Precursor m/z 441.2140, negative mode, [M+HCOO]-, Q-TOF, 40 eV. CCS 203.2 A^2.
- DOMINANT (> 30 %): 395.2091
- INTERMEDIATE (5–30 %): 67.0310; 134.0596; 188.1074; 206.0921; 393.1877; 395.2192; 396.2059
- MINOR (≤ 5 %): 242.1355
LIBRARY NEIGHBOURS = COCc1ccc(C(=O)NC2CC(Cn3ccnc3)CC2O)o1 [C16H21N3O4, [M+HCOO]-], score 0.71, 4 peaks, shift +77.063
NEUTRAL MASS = 396.2161
FORMULA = C22H28N4O3
SMILES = Cc1cccc(C(=O)N2CCCC2C(=O)NC2CC(Cn3cccn3)CC2O)c1
